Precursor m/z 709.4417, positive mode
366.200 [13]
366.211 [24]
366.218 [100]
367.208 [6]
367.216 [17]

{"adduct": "[2M+Na]+", "neutral_mass": "343.2260", "formula": "C20H29N3O2", "instrument": "Bruker timsTOF Pro 2", "collision_energy": "40 eV", "ccs": "278.4"}
